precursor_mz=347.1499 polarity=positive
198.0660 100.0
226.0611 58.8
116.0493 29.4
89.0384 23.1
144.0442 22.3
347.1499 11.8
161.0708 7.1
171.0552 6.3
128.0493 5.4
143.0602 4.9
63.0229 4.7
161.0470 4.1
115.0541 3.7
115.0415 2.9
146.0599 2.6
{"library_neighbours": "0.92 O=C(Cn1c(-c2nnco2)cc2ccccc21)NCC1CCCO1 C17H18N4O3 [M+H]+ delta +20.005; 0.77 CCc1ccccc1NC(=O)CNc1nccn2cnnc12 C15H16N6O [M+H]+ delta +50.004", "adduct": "[M+H]+", "neutral_mass": "346.1430", "formula": "C20H18N4O2", "precursor_ion": "C20H19N4O2+", "fragments": "226.0611 C12H8N3O2+; 198.0660 C11H8N3O+; 116.0493 C8H6N+", "smiles": "O=C(Cn1c(-c2nnco2)cc2ccccc21)NCCc1ccccc1", "instrument": "Orbitrap ID-X, MSn scans merged into one pseudo-MS2", "collision_energy": "merged NCE 15/20/30/40/60"}
